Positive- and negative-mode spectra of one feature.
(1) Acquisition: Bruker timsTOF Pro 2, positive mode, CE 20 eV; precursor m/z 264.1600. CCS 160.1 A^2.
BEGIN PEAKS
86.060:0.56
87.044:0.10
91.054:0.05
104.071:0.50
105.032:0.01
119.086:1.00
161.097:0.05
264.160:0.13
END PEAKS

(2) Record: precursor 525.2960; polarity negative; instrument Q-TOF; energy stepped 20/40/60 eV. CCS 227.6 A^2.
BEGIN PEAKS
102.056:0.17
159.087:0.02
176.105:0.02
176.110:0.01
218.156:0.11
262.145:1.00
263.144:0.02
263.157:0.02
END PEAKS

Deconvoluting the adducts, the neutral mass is 263.1527 from 264.1600 as [M+H]+, 263.1516 from 525.2960 as [2M-H]-.
FORMULA	C15H21NO3
FRAGMENTS	from the [M+H]+ precursor, 161.097 C11H13O+; 119.086 C9H11+; 104.071 C4H10NO2+; 87.044 C4H7O2+; 86.060 C4H8NO+
SMILES	CC(C)(CC(=O)NCCCC(=O)O)c1ccccc1
NAME	4-(3-methyl-3-phenylbutanamido)butanoic acid
